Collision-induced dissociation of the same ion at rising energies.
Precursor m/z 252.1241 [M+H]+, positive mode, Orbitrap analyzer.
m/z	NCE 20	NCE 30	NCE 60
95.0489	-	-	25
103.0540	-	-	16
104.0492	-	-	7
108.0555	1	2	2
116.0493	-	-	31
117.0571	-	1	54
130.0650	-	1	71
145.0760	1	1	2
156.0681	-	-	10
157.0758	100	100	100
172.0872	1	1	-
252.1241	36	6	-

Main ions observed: 157.0758 C10H9N2+; 156.0681 C10H8N2+
What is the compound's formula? C14H13N5
Deduced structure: c1ccc(-n2ccc(CNc3cnccn3)n2)cc1
